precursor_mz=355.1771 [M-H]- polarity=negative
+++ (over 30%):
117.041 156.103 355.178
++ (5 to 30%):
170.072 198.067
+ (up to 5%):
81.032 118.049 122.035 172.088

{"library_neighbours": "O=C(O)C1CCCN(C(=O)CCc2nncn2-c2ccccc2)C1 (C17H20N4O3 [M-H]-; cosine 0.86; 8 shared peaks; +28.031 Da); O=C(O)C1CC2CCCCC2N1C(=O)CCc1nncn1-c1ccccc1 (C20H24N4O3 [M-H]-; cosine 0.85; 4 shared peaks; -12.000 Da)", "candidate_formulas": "C17H26F2N4S (-0.7 ppm), C19H24N4O3 (-1.3 ppm), C16H30F2O4S (+3.1 ppm), C19H24F4N2 (-8.9 ppm), C15H30ClFN2O4 (-9.6 ppm); 53 CHNOPSFCl formulas within 10 ppm", "formula": "C19H24N4O3", "rdbe": "10", "groups": "carboxylic acid; amide; benzene ring; piperidine", "smiles": "O=C(O)CCC1CCCN(C(=O)CCc2nncn2-c2ccccc2)C1", "instrument": "Bruker timsTOF Pro 2", "collision_energy": "20/40/60 eV combined", "ccs": "185.1"}
